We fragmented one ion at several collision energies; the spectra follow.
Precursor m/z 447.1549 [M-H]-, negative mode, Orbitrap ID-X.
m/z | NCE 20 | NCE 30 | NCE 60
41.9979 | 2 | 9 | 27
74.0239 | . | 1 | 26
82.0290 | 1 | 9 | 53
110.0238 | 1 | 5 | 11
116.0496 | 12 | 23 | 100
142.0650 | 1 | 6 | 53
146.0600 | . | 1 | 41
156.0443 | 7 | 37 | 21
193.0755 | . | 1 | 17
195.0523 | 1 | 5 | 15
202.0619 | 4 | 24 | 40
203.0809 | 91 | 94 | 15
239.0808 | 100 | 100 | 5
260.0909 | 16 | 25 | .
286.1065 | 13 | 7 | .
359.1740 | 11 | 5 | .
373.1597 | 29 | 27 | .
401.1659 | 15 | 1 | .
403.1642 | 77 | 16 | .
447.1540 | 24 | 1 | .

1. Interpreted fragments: 403.1642 C24H23N2O4-, 359.1740 C23H23N2O2-, 286.1065 C16H16NO4-, 260.0909 C14H14NO4-, 203.0809 C11H11N2O2-, 202.0619 C12H10O3-, 142.0650 C10H8N-, 116.0496 C8H6N-
2. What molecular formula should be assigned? C25H24N2O6
3. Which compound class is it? Organic acids and derivatives > Carboxylic acids and derivatives
4. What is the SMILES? c1(=O)oc2cc(C)cc(OC)c2c(C)c1CC(=O)NC(Cc1c[nH]c2ccccc12)C(=O)O
5. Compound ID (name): EiM07-29535
